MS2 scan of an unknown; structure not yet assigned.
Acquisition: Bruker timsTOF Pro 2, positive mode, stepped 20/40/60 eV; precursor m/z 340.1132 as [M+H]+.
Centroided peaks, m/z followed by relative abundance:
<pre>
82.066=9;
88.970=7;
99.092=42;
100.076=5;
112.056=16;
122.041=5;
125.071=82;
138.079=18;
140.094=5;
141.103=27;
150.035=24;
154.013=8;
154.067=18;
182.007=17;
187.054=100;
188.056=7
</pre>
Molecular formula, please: C15H18FN3O3S. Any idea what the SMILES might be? CC(C)Cc1noc(CS(=O)CC(=O)Nc2cccc(F)c2)n1.
